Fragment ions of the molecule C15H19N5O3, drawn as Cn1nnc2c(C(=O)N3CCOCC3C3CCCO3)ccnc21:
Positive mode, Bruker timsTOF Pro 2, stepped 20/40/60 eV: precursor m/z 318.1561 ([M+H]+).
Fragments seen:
78.0345 / 21%
97.0654 / 9%
103.0298 / 2%
105.0454 / 5%
133.0471 / 3%
140.1076 / 6%
160.0624 / 47%
161.0475 / 47%
179.0569 / 6%
204.0884 / 44%
222.0992 / 4%
246.0992 / 7%
318.1568 / 100%
